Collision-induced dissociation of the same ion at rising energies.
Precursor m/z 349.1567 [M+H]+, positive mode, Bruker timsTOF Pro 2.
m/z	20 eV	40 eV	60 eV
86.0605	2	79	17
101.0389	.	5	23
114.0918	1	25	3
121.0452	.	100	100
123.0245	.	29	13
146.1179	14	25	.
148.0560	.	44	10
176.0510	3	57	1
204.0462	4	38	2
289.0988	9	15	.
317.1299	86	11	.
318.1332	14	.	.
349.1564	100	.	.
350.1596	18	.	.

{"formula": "C18H21FN2O4", "smiles": "COCCC1COCCN1C(=O)Cc1coc(-c2ccc(F)cc2)n1"}
